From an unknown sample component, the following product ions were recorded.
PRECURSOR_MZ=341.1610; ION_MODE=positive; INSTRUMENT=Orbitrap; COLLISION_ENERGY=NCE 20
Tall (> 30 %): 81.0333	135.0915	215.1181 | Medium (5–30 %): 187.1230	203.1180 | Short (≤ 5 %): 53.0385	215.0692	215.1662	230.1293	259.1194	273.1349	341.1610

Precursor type [M+H]+; M(neutral) = 341.1610 - 1.0073 = 340.1537 Da.
Entry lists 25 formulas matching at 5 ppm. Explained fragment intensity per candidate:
C18H20N4O3 +0.5 ppm, 100%
C13H21ClN8O +3.1 ppm, 100%
C12H21N8O2P +3.6 ppm, 100%
Rather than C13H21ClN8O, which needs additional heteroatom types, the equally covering C18H20N4O3 is selected (+0.5 ppm, RDBE 11).
Taking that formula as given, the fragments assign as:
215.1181 C13H15N2O+, loss of C5H6N2O2
135.0915 C8H11N2+, loss of C10H10N2O3
81.0333 C5H5O+, loss of C13H16N4O2
Fragment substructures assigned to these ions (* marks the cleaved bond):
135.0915 *Cc1cc(C2CC2)n(C)n1
81.0333 *Cc1ccco1
We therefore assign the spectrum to Cc1cc(C(=O)N(Cc2cc(C3CC3)n(C)n2)Cc2ccco2)no1, a compound of formula C18H20N4O3.
